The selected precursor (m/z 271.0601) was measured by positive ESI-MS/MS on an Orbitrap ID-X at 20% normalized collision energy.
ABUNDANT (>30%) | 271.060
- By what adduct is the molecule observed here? [M+H]+
- Predicted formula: C15H10O5
- Identify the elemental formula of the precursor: C15H11O5+
